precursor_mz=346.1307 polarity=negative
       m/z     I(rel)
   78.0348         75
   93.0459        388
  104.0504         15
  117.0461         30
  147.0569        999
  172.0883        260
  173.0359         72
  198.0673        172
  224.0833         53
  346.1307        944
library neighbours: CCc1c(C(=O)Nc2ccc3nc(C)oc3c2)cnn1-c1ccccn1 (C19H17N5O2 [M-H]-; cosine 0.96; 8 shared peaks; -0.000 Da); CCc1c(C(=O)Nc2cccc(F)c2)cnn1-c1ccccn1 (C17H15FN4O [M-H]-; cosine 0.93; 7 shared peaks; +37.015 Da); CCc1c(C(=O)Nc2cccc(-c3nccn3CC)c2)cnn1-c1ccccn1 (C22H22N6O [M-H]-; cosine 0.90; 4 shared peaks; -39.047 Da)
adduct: [M-H]-
formula: C19H17N5O2
fragments: 224.0833 C13H10N3O-; 198.0673 C11H8N3O-; 173.0359 C9H5N2O2-; 172.0883 C10H10N3-; 147.0569 C8H7N2O-; 117.0461 C7H5N2-; 93.0459 C5H5N2-; 78.0348 C5H4N-
name: 5-ethyl-N-(3-oxo-2,3-dihydro-1H-isoindol-5-yl)-1-(pyridin-2-yl)-1H-pyrazole-4-carboxamide
smiles: CCc1c(C(=O)Nc2ccc3c(c2)C(=O)NC3)cnn1-c1ccccn1
instrument: Bruker timsTOF Pro 2
collision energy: stepped 20/40/60 eV
ccs: 190.9
